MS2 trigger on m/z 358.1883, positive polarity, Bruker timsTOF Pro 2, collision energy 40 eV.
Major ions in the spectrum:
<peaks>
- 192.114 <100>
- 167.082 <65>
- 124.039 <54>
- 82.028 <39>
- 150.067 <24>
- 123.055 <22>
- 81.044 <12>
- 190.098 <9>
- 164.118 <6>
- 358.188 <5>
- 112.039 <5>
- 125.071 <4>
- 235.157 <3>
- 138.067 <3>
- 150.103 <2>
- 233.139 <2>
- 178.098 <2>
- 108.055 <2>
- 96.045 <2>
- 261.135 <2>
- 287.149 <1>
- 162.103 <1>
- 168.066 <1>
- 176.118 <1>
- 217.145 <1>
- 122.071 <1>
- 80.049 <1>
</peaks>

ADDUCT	[M+H]+
FORMULA	C18H23N5O3
SMILES	Cc1noc(C)c1C(=O)N1CCOC(c2ccnc(N3CCCC3)n2)C1
NAME	4-(3,5-dimethyl-1,2-oxazole-4-carbonyl)-2-[2-(pyrrolidin-1-yl)pyrimidin-4-yl]morpholine
